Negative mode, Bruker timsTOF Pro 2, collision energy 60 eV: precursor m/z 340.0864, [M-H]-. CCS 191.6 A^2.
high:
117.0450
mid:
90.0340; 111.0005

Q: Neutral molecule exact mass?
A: 341.0931
Q: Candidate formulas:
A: C18H16ClN3O2 (+1.7 ppm), C16H21ClNO3P (-3.2 ppm), C14H20N3O3PS (-7.7 ppm), C11H15N7O4S (+9.0 ppm); 77 CHNOPSFCl formulas within 10 ppm
Q: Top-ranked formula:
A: C18H16ClN3O2
Q: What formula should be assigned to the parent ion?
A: C18H15ClN3O2-
Q: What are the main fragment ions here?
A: 117.0450 C7H5N2-; 111.0005 C6H4Cl-; 90.0340 C6H4N-
Q: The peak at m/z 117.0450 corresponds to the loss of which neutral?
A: C11H10ClNO2
Q: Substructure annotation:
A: amide; nitrile; benzene ring; aryl chloride
Q: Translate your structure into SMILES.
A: N#Cc1cccc(NC(=O)CCCNC(=O)c2ccc(Cl)cc2)c1
Q: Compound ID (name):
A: 4-[(4-chlorophenyl)formamido]-N-(3-cyanophenyl)butanamide
